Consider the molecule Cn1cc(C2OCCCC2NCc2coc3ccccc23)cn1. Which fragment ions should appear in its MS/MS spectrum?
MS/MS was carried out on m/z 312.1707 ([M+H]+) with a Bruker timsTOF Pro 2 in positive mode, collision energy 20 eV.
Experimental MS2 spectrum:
{"peakList": [[312.1727, 43], [213.1034, 33], [165.1029, 24], [132.1233, 8], [131.0499, 100], [100.0736, 6], [95.0607, 38], [71.0495, 32]]}
Collision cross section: 171.7
